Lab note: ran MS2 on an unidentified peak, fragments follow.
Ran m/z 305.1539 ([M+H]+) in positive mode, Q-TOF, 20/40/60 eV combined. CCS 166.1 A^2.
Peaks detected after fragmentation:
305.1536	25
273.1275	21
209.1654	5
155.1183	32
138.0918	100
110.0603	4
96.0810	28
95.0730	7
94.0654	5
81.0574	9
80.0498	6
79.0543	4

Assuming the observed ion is [M+H]+, M is 305.1539 - 1.0073 = 304.1466 Da.
formula_candidates=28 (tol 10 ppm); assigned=C13H24N2O4S; error=+3.1 ppm; rdbe=3
Subformula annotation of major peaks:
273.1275 C12H21N2O3S+, loss of methanol (CH4O)
155.1183 C8H15N2O+, loss of C5H10O3S
138.0918 C8H12NO+, loss of C5H13NO3S
96.0810 C6H10N+, loss of C7H15NO4S
95.0730 C6H9N+, loss of C7H16NO4S
81.0574 C5H7N+, loss of C8H18NO4S
80.0498 C5H6N+, loss of C8H19NO4S
Taken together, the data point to CCC(CS(=O)(=O)NC(C)Cc1c(C)noc1C)OC (C13H24N2O4S).
